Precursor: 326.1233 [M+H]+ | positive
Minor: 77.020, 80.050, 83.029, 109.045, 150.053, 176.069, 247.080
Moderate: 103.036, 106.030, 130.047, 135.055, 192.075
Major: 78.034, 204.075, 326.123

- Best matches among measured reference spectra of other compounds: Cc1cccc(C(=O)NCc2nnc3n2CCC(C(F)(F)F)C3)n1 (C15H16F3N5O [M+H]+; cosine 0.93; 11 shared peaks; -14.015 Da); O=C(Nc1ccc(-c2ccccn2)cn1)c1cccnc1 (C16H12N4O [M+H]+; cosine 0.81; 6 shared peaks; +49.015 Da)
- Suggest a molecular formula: C14H14F3N5O
- Formula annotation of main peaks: 204.075 C8H9F3N3+, 106.030 C6H4NO+, 78.034 C5H4N+
- Molecular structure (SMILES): O=C(NCc1nnc2n1CC(C(F)(F)F)CC2)c1ccccn1
- Putative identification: N-{[6-(trifluoromethyl)-5H,6H,7H,8H-[1,2,4]triazolo[4,3-a]pyridin-3-yl]methyl}pyridine-2-carboxamide
- MS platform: Bruker timsTOF Pro 2
- CE: 20/40/60 eV combined
- CCS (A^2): 170.1
